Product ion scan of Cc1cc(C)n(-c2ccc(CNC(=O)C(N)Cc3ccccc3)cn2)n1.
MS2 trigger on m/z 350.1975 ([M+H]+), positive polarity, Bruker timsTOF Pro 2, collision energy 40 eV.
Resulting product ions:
-----
186.103 [100.0%] C11H12N3+
203.130 [25.6%] C11H15N4+
120.081 [21.4%] C8H10N+
143.073 [10.3%] C10H9N+
159.092 [8.7%] C10H11N2+
201.114 [7.1%] C11H13N4+
169.076 [6.3%] C11H9N2+
145.076 [5.7%] C9H9N2+
-----
